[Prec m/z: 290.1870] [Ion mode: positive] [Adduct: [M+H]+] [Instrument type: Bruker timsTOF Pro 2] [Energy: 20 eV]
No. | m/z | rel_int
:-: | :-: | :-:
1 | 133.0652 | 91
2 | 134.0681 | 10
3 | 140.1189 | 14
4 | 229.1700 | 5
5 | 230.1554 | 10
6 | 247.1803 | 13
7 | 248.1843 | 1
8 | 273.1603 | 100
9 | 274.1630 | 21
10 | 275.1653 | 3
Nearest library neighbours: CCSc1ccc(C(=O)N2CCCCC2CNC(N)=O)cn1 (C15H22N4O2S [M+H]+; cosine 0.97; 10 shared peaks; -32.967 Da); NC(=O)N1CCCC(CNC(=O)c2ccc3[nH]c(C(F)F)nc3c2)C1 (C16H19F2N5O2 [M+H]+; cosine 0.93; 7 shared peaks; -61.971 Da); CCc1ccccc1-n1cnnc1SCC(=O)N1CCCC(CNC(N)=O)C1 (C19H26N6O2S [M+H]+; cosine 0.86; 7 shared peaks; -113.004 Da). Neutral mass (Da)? 289.1790. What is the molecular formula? C16H23N3O2. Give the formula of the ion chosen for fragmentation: C16H24N3O2+. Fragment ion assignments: 273.1603 C16H21N2O2+; 140.1189 C7H14N3+; 133.0652 C9H9O+. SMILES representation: CCc1ccc(C(=O)N2CCCCC2CNC(N)=O)cc1.
